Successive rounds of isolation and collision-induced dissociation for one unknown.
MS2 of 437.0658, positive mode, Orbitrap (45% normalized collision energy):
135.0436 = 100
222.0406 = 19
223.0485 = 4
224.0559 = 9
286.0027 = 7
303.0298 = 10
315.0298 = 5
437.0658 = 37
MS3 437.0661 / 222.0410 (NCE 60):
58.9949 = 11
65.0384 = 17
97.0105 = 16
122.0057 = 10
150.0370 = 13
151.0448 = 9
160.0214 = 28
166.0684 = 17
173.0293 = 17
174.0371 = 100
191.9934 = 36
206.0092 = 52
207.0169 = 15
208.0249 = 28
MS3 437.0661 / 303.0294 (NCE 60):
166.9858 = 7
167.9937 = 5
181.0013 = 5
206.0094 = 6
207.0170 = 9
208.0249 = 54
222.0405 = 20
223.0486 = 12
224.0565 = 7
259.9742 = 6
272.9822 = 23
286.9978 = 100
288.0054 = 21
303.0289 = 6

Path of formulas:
C19H21N2O4S3+, minus C8H9NO4S gives C11H12NS2+
Precursor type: [M+H]+
What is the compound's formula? C19H20N2O4S3
Identity: N-[(2H-1,3-BENZODIOXOL-5-YL)METHYL]-4-(4-TERT-BUTYL-1,3-THIAZOL-2-YL)THIOPHENE-2-SULFONAMIDE
Proposed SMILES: CC(C)(C)c1csc(-c2csc(S(=O)(=O)NCc3ccc4c(c3)OCO4)c2)n1
